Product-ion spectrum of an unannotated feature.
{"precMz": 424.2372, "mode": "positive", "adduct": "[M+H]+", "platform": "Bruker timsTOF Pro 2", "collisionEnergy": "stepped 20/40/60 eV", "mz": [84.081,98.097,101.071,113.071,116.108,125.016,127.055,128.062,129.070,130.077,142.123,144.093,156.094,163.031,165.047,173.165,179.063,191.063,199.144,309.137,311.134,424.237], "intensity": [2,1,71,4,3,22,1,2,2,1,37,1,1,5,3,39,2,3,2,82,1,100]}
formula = C22H34ClN3O3
smiles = CC1CN(CCN(C)C(=O)NCC2(c3ccc(Cl)cc3)CCOCC2)CC(C)O1
